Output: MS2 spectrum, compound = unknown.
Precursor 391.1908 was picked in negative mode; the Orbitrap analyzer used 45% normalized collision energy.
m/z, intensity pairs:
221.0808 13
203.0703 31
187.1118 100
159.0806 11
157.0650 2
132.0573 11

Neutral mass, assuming [M-H]-: 391.1908 + 1.0073 = 392.1981 Da.
Tolerance 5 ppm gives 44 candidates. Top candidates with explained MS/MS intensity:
C23H30F2OS -1.2 ppm, 100%
C25H28O4 -1.7 ppm, 100%
C20H31F3O2S -4.1 ppm, 99%
C10H30ClFN10OS -4.2 ppm, 100%
Tie-break: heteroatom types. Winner C25H28O4 (-1.7 ppm, RDBE 12); runner-up C23H30F2OS needs more element kinds.
Annotated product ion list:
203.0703 C12H11O3-, loss of C13H16O
187.1118 C13H15O-, loss of C12H12O3
159.0806 C11H11O-, loss of C14H16O3
132.0573 C9H8O-, loss of C16H19O3
Predicted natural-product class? Shikimates and Phenylpropanoids; Flavonoids; Flavanones
Family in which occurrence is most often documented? Fabaceae
Identified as Glabrol (C25H28O4); SMILES: C(C=C(C)C)c1cc(C2CC(=O)c3ccc(O)c(CC=C(C)C)c3O2)ccc1O
